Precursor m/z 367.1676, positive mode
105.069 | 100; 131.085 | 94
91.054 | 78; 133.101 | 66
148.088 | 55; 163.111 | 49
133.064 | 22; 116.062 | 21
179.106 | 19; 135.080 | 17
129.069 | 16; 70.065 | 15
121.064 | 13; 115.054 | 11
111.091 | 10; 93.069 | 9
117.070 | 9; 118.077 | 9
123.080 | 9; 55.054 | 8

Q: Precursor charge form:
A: [M+H]+
Q: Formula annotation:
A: C18H26N2O4S
Q: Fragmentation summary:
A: 131.085 C10H11+, 105.069 C8H9+, 91.054 C7H7+
Q: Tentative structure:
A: C1(=O)CN(S(=O)(=O)c2cc(C(C)C)c(OC)cc2C)CCN1C1CC1
Q: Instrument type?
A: Orbitrap ID-X
Q: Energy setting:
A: 60% (normalized)
